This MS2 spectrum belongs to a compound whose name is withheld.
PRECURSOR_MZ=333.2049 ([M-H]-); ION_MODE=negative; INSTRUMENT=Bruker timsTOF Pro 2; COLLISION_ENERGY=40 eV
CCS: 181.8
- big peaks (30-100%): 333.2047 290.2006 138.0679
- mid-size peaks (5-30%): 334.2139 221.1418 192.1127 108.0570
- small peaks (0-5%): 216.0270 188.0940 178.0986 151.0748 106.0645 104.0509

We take [M-H]-, so the intact neutral weighs 333.2049 + 1.0073 = 334.2122 Da.
Mass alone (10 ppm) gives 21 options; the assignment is C16H26N6O2, error +1.4 ppm, RDBE 7.
MS2 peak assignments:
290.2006 C15H24N5O-, loss of isocyanic acid (CHNO)
221.1418 C11H17N4O-, loss of C5H8N2O
192.1127 C10H14N3O-, loss of C6H11N3O
138.0679 C6H8N3O-, loss of C10H17N3O
108.0570 C5H6N3-, loss of C11H19N3O2
Fragment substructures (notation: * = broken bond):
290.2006 *CCN(*)CCN1CC(c2nc(COC)n[nH]2)C(C2CC2)C1
221.1418 *N1CC(c2nc(COC)n[nH]2)C(C2CC2)C1
138.0679 *CC(*)c1nc(COC)n[nH]1
Confirmed: COCc1n[nH]c(C2CN(CCN3CCNC3=O)CC2C2CC2)n1 (C16H26N6O2).
Closely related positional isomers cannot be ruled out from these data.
